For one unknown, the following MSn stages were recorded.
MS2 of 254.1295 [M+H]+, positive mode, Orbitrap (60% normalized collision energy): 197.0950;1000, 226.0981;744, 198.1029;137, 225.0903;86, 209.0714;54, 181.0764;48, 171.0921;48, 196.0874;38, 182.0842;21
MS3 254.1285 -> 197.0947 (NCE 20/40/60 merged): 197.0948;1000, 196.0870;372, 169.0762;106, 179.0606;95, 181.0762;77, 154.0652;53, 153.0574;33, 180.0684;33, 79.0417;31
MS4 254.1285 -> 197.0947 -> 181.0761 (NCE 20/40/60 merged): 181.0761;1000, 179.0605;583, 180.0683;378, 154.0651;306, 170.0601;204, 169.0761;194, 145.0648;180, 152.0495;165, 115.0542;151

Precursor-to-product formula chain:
C15H16N3O+ -(C3H5O)-> C12H11N3+ -(H2N)-> C12H9N2+
Which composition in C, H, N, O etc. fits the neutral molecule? C15H15N3O. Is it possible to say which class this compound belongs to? Quinolines and derivatives / Benzoquinolines. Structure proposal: CCOc1ccc2nc3cc(N)ccc3c(N)c2c1. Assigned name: Ethacridine.
